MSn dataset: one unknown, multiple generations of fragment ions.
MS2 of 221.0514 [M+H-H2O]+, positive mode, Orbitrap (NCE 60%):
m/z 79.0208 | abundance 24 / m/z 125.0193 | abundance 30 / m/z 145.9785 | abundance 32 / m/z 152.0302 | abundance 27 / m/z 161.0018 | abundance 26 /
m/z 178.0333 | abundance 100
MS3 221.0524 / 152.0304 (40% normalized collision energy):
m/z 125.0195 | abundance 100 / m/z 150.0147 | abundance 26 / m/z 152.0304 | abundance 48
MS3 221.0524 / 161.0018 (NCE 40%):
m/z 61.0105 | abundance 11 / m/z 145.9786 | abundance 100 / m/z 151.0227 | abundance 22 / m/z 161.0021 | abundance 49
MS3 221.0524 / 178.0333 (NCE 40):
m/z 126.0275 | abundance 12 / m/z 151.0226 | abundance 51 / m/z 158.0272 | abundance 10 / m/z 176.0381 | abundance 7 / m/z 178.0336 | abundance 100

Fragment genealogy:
C11H7F2N2O+, minus C2H3O gives C9H4F2N2+
Q: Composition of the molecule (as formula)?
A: C11H8F2N2O2
Q: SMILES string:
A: Cc1cc(C(=O)O)nn1-c1ccc(F)cc1F
